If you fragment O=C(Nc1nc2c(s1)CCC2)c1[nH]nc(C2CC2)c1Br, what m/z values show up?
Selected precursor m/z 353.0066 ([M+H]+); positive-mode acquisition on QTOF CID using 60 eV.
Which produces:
strong (>30%): 77.0384 78.0461 105.0338 141.0484 [C6H9N2S+]
medium (5-30%): 79.0419 97.0113 99.0264 105.0452 [C6H5N2+] 156.9286 212.9656
weak (<5%): 65.0385 130.9136
CCS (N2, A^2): 173.9
